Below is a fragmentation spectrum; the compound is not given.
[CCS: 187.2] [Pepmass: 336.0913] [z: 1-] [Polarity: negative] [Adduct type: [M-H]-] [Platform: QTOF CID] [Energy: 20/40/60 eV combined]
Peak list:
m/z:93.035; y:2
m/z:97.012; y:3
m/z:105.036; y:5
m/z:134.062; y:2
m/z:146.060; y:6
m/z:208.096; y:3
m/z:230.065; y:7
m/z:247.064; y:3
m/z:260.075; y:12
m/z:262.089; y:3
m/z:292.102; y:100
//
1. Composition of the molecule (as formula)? C16H19NO5S
2. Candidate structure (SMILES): COCc1ccc(C2COCCN2Cc2ccc(C(=O)O)s2)o1
